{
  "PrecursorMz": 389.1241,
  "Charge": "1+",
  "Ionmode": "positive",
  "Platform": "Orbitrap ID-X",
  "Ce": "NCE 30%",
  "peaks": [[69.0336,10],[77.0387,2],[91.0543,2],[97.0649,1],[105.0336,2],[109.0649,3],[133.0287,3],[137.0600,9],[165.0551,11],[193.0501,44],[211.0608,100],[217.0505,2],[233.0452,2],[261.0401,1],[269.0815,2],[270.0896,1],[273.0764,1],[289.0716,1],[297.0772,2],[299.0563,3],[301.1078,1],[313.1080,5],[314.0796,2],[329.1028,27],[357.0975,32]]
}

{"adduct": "[M+H]+", "formula": "C20H20O8", "fragments": "357.0975 C19H17O7+, 329.1028 C18H17O6+, 211.0608 C10H11O5+, 193.0501 C10H9O4+, 165.0551 C9H9O3+", "class": "Carbonyl compounds", "np_class": "Polyketides; Cyclic polyketides", "name": "3-O-methylfunicone", "smiles": "CC=Cc1occ(C(=O)c2c(OC)cc(OC)cc2C(=O)OC)c(=O)c1OC"}
